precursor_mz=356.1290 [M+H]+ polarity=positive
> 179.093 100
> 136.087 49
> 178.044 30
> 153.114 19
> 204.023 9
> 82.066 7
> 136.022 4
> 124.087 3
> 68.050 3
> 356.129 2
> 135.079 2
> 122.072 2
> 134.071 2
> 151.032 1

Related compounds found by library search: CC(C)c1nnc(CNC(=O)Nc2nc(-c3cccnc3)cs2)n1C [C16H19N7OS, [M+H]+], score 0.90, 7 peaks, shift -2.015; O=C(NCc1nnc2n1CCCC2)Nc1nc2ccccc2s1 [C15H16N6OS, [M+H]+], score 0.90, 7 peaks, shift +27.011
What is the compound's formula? C16H17N7OS
Elucidated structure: c1(C2CC2)nnc(CNC(=O)Nc2nc(-c3cccnc3)cs2)n1C
Which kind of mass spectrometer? Bruker timsTOF Pro 2
Collision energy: 20/40/60 eV combined
Collision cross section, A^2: 182.7
